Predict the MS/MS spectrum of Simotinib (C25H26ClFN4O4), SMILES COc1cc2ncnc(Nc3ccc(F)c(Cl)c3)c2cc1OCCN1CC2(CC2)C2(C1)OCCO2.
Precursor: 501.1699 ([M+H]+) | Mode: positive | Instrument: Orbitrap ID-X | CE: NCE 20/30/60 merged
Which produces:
strong (>30%): 182.1175 [C10H16NO2+]
medium (5-30%): 56.0492 [C3H6N+] 501.1706 [C25H27ClFN4O4+]
weak (<5%): 67.0538 [C5H7+] 83.0487 [C5H7O+] 95.0488 [C6H7O+] 110.0597 [C6H8NO+] 138.0911 [C8H12NO+] 154.0860 [C8H12NO2+]
